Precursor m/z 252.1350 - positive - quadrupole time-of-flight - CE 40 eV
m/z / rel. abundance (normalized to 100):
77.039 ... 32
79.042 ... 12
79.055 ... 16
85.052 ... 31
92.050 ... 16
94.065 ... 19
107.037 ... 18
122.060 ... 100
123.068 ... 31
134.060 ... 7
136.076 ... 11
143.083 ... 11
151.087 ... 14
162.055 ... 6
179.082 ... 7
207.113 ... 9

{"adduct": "[M+H]+", "formula": "C12H17N3O3", "smiles": "COc1cccc(CN2CCOC(C(N)=O)C2)n1"}
